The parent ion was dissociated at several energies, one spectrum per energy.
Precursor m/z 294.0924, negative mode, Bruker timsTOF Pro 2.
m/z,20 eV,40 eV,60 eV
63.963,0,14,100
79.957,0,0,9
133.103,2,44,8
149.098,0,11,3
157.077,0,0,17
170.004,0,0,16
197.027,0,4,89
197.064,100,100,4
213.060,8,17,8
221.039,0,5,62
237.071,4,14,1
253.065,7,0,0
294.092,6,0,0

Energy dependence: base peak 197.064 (C10H13O2S-) at low CE -> 63.963 (O2S-) at high CE.
Question: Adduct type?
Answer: [M-H]-
Question: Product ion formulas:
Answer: 197.064 C10H13O2S-; 133.103 C10H13-; 63.963 O2S-
Question: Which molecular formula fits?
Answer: C13H17N3O3S
Question: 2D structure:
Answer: CCc1ccc(S(=O)(=O)Nc2nonc2C)cc1CC
